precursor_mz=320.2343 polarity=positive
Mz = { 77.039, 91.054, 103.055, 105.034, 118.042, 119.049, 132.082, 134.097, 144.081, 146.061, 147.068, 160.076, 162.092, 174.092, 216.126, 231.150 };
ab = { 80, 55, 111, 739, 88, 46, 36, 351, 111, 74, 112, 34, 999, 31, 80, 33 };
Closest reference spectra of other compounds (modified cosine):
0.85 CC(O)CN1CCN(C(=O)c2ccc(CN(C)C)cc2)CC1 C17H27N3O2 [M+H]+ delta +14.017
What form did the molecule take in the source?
[M+H]+
Calc. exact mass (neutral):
319.2260
Possible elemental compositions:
C15H30FN3O3 (-0.3 ppm), C16H34NO3P (-1.9 ppm), C18H29N3O2 (+3.3 ppm); 10 CHNOPSFCl formulas within 10 ppm
Provide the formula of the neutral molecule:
C18H29N3O2
Give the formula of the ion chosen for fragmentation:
C18H30N3O2+
Major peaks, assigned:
162.092 C10H12NO+, 147.068 C9H9NO+, 144.081 C10H10N+, 134.097 C9H12N+, 105.034 C7H5O+
What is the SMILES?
CN(C)Cc1ccc(C(=O)N2CCN(CC(C)(C)O)CC2)cc1
Instrument:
Bruker timsTOF Pro 2
Energy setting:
40 eV
